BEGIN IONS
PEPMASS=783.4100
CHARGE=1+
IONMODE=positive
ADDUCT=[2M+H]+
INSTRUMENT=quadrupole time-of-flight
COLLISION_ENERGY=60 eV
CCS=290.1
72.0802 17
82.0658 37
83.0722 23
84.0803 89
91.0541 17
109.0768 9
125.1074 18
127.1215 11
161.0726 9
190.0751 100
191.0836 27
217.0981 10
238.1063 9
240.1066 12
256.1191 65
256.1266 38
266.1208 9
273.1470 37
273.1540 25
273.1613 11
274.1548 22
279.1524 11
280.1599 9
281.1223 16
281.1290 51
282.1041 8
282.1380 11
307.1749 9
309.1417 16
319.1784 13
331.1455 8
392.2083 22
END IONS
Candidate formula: C22H25N5O2. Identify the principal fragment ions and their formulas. 392.2083 C22H26N5O2+; 256.1191 C13H14N5O+; 84.0803 C5H10N+; 83.0722 C5H9N+; 82.0658 C5H8N+. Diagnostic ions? 91.0541 = benzyl/tropylium, 84.0803 = tetrahydropyridinium (piperidine type). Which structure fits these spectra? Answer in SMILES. Cc1c(C(=O)Nc2ccc(OCc3ccccc3)cc2)nnn1C1CCNCC1. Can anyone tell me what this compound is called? N-[4-(benzyloxy)phenyl]-5-methyl-1-(piperidin-4-yl)-1H-1,2,3-triazole-4-carboxamide.
